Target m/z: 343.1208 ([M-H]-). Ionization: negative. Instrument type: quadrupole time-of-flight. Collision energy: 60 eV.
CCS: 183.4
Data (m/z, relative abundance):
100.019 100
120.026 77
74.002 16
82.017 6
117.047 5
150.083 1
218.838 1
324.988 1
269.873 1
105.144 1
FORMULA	C17H17FN4O3
GROUPS	amide, nitrile, benzene ring, pyrazole, aryl fluoride
SMILES	CCn1cc(OC2COCC2NC(=O)c2ccc(F)c(C#N)c2)cn1
